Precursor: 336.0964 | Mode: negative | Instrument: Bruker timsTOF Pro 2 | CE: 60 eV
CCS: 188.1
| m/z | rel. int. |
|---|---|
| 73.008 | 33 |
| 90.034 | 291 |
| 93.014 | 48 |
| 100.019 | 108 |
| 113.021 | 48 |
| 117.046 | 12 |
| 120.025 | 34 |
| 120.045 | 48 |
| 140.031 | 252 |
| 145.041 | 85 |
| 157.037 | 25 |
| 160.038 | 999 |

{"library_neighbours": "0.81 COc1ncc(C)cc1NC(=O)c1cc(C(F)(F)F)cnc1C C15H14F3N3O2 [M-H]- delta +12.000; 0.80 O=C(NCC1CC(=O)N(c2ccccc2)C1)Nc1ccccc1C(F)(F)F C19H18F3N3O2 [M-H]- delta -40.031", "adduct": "[M-H]-", "neutral_mass": "337.1038", "formula": "C16H14F3N3O2", "fragments": "160.038 C7H5F3N-; 140.031 C7H4F2N-; 90.034 C6H4N-", "smiles": "Cc1ncc(C(F)(F)F)cc1C(=O)Nc1cnc2c(c1)COCC2"}
